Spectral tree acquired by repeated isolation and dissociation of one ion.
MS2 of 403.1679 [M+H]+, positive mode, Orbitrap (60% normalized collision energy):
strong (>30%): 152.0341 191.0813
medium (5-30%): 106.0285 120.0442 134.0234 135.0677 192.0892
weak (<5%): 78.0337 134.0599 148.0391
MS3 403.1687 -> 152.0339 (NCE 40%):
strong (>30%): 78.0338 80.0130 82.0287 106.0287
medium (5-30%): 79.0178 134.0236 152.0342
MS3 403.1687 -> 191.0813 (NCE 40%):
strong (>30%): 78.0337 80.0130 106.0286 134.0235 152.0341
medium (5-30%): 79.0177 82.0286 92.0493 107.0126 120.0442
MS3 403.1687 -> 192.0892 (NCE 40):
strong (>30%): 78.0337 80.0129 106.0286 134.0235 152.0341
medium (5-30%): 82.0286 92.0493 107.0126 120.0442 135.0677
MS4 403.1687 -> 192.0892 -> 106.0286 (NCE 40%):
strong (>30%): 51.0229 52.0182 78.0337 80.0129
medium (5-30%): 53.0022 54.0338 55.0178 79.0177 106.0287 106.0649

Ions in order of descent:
C21H27N2O4S+ -(C11H16O2S)-> C10H11N2O2+
C21H27N2O4S+ -(C11H15O2S)-> C10H12N2O2+ -(C4H8NO)-> C6H4NO+
Molecular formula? C21H26N2O4S
Any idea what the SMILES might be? Cc1c(C)c(C)c(S(=O)(=O)Nc2ccc3c(c2)C(=O)N(C)CCO3)c(C)c1C
